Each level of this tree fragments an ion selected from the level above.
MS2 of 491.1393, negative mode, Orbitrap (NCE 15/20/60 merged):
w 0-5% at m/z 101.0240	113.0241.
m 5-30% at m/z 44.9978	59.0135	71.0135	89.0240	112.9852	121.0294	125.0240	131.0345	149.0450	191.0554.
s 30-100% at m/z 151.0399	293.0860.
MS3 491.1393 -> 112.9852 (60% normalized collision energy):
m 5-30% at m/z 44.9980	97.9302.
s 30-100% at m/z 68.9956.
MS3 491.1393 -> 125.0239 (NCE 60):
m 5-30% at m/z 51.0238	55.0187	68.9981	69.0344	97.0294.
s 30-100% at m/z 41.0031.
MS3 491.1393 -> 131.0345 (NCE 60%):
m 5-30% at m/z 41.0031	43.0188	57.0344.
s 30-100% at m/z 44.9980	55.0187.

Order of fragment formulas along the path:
C20H27O14- -(C14H22O11)-> C6H5O3-
C20H27O14- -(C15H20O10)-> C5H7O4-
How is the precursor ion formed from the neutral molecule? [M+HCOO]-
Which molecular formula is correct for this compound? C19H26O12
Chemical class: Organooxygen compounds / Carbohydrates and carbohydrate conjugates
Q: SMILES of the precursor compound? COC(=O)c1ccccc1OC1OC(COC2OCC(O)C(O)C2O)C(O)C(O)C1O
Title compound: Gaultherin
